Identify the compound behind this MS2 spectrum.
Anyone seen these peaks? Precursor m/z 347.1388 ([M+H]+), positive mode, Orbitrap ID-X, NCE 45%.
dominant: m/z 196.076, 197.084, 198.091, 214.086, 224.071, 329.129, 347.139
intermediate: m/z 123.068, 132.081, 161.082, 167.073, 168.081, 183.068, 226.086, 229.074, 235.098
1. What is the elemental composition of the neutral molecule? C21H18N2O3
2. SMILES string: Cc1cccc(O)c1NC(=O)c1cncc(-c2ccc3c(c2)CCO3)c1
